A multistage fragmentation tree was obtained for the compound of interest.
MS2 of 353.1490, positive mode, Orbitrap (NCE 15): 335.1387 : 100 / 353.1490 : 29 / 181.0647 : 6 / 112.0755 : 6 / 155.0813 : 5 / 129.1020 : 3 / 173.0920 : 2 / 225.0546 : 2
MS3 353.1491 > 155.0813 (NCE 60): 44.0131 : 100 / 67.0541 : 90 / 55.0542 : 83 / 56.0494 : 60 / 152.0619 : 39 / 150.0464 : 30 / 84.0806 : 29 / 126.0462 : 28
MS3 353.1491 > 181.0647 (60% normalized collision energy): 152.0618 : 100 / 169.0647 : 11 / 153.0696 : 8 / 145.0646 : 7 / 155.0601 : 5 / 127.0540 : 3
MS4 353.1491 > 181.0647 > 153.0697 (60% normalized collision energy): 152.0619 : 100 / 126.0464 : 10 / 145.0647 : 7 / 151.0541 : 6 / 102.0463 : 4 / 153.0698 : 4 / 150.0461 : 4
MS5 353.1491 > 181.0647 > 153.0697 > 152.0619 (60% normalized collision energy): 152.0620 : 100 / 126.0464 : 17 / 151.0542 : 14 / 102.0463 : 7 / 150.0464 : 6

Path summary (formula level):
C20H21N2O4+ -(C13H10O2)-> C7H11N2O2+
C20H21N2O4+ -(C7H12N2O3)-> C13H9O+ -(CO)-> C12H9+ -(H)-> C12H8+
Q: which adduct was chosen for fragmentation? [M+H]+. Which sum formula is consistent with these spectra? C20H20N2O4. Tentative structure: NC(=O)C1CCN(C(=O)c2ccccc2-c2ccccc2C(=O)O)CC1.
